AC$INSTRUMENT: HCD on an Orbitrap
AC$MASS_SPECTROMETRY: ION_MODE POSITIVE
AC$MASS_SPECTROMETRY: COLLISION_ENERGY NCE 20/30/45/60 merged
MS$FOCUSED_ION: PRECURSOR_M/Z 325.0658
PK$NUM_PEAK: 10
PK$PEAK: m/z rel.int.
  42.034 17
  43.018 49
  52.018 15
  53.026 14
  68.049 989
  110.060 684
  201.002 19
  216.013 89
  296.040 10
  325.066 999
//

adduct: [M+H]+
neutral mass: 324.0586
precursor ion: C13H18BrN4O+
fragments: 216.013 C7H11BrN3+; 110.060 C6H8NO+; 68.049 C4H6N+
formula: C13H17BrN4O
rdbe: 7
groups: tertiary amine; pyrazole; aryl bromide
smiles: Cc1noc(C)c1CN1CC(Cn2cc(Br)cn2)C1
